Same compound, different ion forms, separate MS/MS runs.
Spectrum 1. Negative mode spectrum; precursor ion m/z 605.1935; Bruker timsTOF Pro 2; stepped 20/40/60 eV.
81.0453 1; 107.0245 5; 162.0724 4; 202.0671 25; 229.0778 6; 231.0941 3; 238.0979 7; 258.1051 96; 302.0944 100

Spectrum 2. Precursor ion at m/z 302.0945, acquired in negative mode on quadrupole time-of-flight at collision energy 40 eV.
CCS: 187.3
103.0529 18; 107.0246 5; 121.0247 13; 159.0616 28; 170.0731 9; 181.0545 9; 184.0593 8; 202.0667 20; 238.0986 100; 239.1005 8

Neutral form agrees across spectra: 303.1004 from 605.1935 as [2M-H]-; 303.1018 from 302.0945 as [M-H]-.
Formula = C15H14FN3O3
Fragments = from the [M-H]- precursor, 238.0986 C14H12N3O-, 181.0545 C9H8FNO2-, 107.0246 C5H3N2O-
Smiles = c1nn(C)cc1C(=O)N1CCc2cc(F)c(C(=O)O)cc2C1
